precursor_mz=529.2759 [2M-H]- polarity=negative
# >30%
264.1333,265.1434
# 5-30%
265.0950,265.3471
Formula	C13H19N3O3
Instrument	Bruker timsTOF Pro 2
Collision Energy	stepped 20/40 eV
Ccs	225.3
